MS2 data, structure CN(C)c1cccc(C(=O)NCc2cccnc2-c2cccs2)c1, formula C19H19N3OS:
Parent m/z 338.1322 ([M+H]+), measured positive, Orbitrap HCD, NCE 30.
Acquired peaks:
above 30% of base peak:
148.0755,174.0371,338.1319
5-30%:
120.0807,162.0371
